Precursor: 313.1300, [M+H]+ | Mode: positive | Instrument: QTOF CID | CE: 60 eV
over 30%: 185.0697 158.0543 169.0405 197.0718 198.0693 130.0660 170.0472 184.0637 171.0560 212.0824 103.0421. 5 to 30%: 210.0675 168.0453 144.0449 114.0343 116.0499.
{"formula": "C16H16N4O3", "fragments": "197.0718 C12H9N2O+; 170.0472 C10H6N2O+; 169.0405 C10H5N2O+", "smiles": "NC(=O)CC1COCCN1c1ncnc2c1oc1ccccc12"}
